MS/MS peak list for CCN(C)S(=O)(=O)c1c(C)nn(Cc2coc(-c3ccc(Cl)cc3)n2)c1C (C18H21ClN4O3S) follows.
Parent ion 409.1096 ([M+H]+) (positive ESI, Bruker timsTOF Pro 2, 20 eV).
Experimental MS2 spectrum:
5 to 30%: 137.0156, 164.0267 [C9H7ClN+], 350.0365 [C15H13ClN3O3S+]
over 30%: 192.0216 [C10H7ClNO+], 409.1102 [C18H22ClN4O3S+]
